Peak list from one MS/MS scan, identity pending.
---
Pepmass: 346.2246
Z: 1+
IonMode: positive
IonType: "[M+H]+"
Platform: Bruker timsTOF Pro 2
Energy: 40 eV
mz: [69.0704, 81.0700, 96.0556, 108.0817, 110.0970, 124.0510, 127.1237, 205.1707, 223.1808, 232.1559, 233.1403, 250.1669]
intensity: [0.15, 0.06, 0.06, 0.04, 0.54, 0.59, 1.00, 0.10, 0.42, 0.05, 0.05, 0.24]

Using [M+H]+, the arithmetic 346.2246 - 1.0073 gives 345.2173 Da for M.
Of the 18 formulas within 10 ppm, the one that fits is C18H27N5O2 (+2.5 ppm, RDBE 8).
Here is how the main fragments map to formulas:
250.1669 C12H20N5O+, loss of C6H8O
223.1808 C13H23N2O+, loss of C5H5N3O
205.1707 C13H21N2+, loss of C5H7N3O2
127.1237 C7H15N2+, loss of C11H13N3O2
124.0510 C5H6N3O+, loss of C13H22N2O
110.0970 C7H12N+, loss of C11H16N4O2
69.0704 C5H9+, loss of C13H19N5O2
For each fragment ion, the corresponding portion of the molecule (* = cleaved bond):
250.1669 *NC1CCC2CN(C(=O)Cc3nc(C)n[nH]3)CC21
223.1808 *N1CC2CCC(NC(=O)C3CCCC3)C2C1
127.1237 *NC1CCC2CN(*)CC21
124.0510 *C(=O)Cc1nc(C)n[nH]1
So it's Cc1n[nH]c(CC(=O)N2CC3CCC(NC(=O)C4CCCC4)C3C2)n1, which fits C18H27N5O2.
